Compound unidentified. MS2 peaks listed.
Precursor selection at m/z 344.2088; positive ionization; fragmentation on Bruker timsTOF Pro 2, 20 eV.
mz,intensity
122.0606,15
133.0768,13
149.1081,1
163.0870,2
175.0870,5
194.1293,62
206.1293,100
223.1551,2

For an [M+H]+ ion, the uncharged species has mass 344.2088 - 1.0073 = 343.2015 Da.
Tolerance 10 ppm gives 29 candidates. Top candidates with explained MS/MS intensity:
C9H27FN9O2P +1.7 ppm, 99%
C18H25N5O2 +2.0 ppm, 100%
C13H26ClN9 +4.5 ppm, 100%
C13H23F2N9 -8.5 ppm, 100%
C16H24F3N5 +9.2 ppm, 100%
Explained-intensity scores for C18H25N5O2 and C13H26ClN9 are indistinguishable; the molecular formula is C18H25N5O2 (+2.0 ppm, RDBE 9).
Proposed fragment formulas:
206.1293 C11H16N3O+, loss of C7H10N2O
194.1293 C10H16N3O+, loss of C8H10N2O
175.0870 C10H11N2O+, loss of C8H15N3O
133.0768 C8H9N2+, loss of C10H17N3O2
122.0606 C7H8NO+, loss of C11H18N4O
Interpreted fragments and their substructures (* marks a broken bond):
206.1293 *CC1CCC(=O)N(C)C1c1cnn(C)c1
194.1293 *C1CCC(=O)N(C)C1c1cnn(C)c1
175.0870 *CC(*)CNC(=O)c1cc[nH]c1CC
122.0606 *C(=O)c1cc[nH]c1CC
On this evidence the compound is 2-ethyl-N-{[(2S,3R)-1-methyl-2-(1-methyl-1H-pyrazol-4-yl)-6-oxopiperidin-3-yl]methyl}-1H-pyrrole-3-carboxamide (C18H25N5O2), SMILES CCc1[nH]ccc1C(=O)NCC1CCC(=O)N(C)C1c1cnn(C)c1.
